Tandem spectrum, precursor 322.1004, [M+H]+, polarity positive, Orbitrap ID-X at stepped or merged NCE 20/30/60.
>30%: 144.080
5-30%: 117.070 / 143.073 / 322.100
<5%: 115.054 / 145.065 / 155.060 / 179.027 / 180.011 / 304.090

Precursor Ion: C18H16N3OS+
Fragments: 144.080 C10H10N+, 143.073 C10H9N+
Formula: C18H15N3OS
Rdbe: 13
Smiles: O=C(NCCc1c[nH]c2ccccc12)c1nc2ccccc2s1
